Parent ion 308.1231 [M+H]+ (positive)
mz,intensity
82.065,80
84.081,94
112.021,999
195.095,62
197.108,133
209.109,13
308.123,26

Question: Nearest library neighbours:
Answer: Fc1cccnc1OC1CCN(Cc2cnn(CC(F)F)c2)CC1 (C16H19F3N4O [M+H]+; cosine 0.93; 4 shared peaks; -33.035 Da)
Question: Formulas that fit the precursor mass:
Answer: C15H18FN3OS (+1.2 ppm), C11H21ClF3NO3 (-1.2 ppm), C14H20ClF2NO2 (+2.5 ppm); 17 CHNOPSFCl formulas within 5 ppm
Question: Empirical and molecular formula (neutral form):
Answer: C15H18FN3OS
Question: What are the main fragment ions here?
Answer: 197.108 C10H14FN2O+; 195.095 C10H15N2S+; 112.021 C5H6NS+; 84.081 C5H10N+; 82.065 C5H8N+
Question: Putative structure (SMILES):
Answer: Cc1ncsc1CN1CCC(COc2ccc(F)cn2)C1
Question: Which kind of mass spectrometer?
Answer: Orbitrap ID-X
Question: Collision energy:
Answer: NCE 30
